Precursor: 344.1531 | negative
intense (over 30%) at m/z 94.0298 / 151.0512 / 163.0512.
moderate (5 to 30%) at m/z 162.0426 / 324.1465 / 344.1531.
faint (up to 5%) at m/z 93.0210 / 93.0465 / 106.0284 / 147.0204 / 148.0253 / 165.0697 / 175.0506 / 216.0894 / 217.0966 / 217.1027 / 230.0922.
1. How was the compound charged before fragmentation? [M-H]-
2. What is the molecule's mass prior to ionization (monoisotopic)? 345.1601
3. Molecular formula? C17H20FN5O2
4. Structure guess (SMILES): C1(CN(C)C(=O)c2cncc(O)c2)CC(F)CN1Cc1cncnc1
5. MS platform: Bruker timsTOF Pro 2
6. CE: 40 eV
7. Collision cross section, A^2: 179.7
